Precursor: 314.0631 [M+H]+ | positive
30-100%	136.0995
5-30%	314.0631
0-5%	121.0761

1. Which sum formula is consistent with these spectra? C12H15N3O3S2
2. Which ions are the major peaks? 136.0995 C8H12N2+
3. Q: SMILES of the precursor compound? COc1cc(S(=O)(=O)Nc2ccccc2N(C)C)sn1
4. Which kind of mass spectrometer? Orbitrap ID-X
5. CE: NCE 20%
